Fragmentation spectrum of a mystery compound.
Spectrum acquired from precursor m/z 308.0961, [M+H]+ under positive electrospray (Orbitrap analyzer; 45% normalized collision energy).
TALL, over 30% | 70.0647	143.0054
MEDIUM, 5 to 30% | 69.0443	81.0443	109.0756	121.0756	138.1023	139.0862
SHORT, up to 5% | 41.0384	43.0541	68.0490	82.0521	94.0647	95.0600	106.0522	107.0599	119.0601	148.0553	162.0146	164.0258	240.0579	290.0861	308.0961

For [M+H]+ the neutral molecule weighs 308.0961 - 1.0073 = 307.0888.
Elemental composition C15H15ClFN3O (+0.2 ppm, RDBE 9), picked from 22 formulas within 5 ppm.
So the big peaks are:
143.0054 C7H5ClF+, loss of C8H11N3O
121.0756 C7H9N2+, loss of C8H7ClFNO
109.0756 C6H9N2+, loss of C9H7ClFNO
70.0647 C4H8N+, loss of C11H8ClFN2O
69.0443 C3H5N2+, loss of C12H11ClFNO
Fragment-to-structure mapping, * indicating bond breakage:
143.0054 *Cc1c(F)cccc1Cl
121.0756 *CC(C*)Cn1ccnc1
70.0647 *CC1CN(*)C1
69.0443 *n1ccnc1
Everything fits 2-(2-chloro-6-fluorophenyl)-1-{3-[(1H-imidazol-1-yl)methyl]azetidin-1-yl}ethan-1-one, C15H15ClFN3O, SMILES O=C(Cc1c(F)cccc1Cl)N1CC(Cn2ccnc2)C1.
